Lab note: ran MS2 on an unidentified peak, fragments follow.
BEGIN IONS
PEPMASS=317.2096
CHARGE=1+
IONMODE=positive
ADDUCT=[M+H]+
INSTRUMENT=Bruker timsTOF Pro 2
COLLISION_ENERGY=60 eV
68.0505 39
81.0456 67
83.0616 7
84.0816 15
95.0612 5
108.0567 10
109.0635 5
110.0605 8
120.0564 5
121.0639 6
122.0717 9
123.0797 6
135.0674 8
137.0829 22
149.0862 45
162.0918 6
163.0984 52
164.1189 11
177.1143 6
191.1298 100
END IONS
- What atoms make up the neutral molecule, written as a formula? C16H24N6O
- What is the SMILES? CNc1cc(N2CCCC2CNCc2c(C)noc2C)ncn1
